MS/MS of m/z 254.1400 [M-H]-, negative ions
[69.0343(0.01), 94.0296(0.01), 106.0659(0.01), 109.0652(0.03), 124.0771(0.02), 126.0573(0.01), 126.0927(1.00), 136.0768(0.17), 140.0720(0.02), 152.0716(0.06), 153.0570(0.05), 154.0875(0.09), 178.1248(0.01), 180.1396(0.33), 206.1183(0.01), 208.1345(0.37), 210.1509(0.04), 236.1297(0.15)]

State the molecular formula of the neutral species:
C13H21NO4
Fragment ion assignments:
208.1345 C12H18NO2-; 180.1396 C11H18NO-; 126.0927 C7H12NO-
Groups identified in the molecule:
carboxylic acid; amide; alcohol
2D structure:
O=C(O)C1CCCC(C(=O)NCC2(CO)CC2)C1
Instrument:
Bruker timsTOF Pro 2
Energy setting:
40 eV
CCS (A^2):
157.8
